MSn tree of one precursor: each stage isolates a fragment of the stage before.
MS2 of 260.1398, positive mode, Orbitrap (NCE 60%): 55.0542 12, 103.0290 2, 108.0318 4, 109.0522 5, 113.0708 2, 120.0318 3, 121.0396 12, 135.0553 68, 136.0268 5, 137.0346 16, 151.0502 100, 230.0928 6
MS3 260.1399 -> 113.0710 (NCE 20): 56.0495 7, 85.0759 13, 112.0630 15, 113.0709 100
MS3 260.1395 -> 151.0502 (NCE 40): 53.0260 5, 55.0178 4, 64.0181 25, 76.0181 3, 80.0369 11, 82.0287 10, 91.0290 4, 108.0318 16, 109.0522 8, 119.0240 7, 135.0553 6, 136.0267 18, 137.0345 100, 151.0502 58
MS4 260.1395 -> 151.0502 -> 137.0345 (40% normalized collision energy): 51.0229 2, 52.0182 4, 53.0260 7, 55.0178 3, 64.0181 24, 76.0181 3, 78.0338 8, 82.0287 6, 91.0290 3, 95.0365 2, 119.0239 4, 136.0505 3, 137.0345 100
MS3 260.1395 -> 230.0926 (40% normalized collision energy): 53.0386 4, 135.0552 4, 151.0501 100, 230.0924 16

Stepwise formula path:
C14H18N3O2+ -(C9H9NO)-> C5H9N2O+
C14H18N3O2+ -(C2H6)-> C12H12N3O2+
{"adduct": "[M+H]+", "formula": "C14H17N3O2", "smiles": "COc1cc(-c2noc(C(C)(C)C3CC3)n2)ccn1"}
